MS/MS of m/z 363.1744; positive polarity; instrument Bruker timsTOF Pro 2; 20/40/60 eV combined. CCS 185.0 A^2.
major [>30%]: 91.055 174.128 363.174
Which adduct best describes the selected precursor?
[M+H]+
Formula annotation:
C19H26N2O3S
Major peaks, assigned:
174.128 C12H16N+; 91.055 C7H7+
Which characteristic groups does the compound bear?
tertiary amine, sulfonamide, benzene ring, piperidine, furan
Structure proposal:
Cc1cc(S(=O)(=O)N(C)C2CCN(Cc3ccccc3)CC2)c(C)o1
